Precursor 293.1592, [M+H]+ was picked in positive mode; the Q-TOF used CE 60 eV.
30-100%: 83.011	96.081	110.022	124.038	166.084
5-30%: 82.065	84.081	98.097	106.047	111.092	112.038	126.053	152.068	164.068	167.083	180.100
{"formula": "C12H19F3N4O", "smiles": "Cc1noc(CN2CCN(CC(F)(F)F)CC2(C)C)n1"}
